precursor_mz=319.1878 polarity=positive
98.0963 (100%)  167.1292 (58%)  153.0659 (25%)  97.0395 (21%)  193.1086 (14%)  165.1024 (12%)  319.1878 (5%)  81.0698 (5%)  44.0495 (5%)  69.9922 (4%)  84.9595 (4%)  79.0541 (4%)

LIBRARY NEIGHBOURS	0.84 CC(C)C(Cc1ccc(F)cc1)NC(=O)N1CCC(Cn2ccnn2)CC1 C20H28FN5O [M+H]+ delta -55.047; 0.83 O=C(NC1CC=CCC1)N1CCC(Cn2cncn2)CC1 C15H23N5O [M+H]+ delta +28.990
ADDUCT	[M+H]+
FORMULA	C15H22N6O2
GROUPS	urea, piperidine
SMILES	CC(C)c1cc(NC(=O)N2CCC(Cn3ccnn3)CC2)no1
INSTRUMENT	Orbitrap ID-X
COLLISION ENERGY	stepped or merged NCE 15/20/60
